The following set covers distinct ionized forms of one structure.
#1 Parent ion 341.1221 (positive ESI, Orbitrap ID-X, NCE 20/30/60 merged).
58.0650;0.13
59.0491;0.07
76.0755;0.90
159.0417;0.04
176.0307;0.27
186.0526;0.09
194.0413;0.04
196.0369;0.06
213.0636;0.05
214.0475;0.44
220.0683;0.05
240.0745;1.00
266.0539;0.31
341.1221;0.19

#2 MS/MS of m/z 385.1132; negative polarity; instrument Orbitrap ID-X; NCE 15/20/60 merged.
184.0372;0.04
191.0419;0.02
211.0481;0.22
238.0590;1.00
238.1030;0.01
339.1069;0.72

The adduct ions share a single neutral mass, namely 340.1148 from 341.1221 as [M+H]+; 340.1150 from 385.1132 as [M+HCOO]-.
Neutral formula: C15H15F3N4O2. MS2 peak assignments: from the [M+H]+ precursor, 266.0539 C12H7F3N3O+; 240.0745 C11H9F3N3+; 76.0755 C3H10NO+; 59.0491 C3H7O+; 58.0650 C3H8N+. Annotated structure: CC(CO)NC(=O)Nc1cnc(-c2cccc(C(F)(F)F)c2)cn1.
